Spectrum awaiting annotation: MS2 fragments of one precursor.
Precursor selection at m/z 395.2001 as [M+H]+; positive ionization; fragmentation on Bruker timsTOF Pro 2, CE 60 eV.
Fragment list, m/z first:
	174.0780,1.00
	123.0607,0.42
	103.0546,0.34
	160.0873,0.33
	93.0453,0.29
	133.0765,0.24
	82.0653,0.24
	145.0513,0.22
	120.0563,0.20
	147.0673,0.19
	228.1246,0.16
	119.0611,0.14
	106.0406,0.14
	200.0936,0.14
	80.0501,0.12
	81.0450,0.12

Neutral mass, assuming [M+H]+: 395.2001 - 1.0073 = 394.1928 Da.
Accurate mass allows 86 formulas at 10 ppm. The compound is C21H23FN6O (+2.8 ppm, 13 rings plus double bonds).
Interpreting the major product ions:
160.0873 C9H10N3+, loss of C12H14FN3O
133.0765 C8H9N2+, loss of C13H15FN4O
123.0607 C8H8F+, loss of C13H16N6O
103.0546 C8H7+, loss of C13H17FN6O
82.0653 C5H8N+, loss of C16H16FN5O
Pretty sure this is O=C(NCCc1ccccc1F)C1CCN(c2cncc(-n3cccn3)n2)CC1 - formula checks out as C21H23FN6O.
